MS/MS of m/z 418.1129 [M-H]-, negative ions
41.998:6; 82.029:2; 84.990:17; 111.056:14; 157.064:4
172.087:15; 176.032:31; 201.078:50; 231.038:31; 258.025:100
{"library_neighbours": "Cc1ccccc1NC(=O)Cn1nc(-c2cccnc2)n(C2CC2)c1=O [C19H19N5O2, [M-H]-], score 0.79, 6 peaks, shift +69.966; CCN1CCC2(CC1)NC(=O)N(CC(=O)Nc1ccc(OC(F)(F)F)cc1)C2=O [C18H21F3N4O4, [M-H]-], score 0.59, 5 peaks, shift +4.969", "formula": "C19H16F3N5O3", "smiles": "O=C(Cn1nc(-c2cccnc2)n(C2CC2)c1=O)Nc1ccc(OC(F)(F)F)cc1", "instrument": "Orbitrap ID-X", "collision_energy": "NCE 45"}
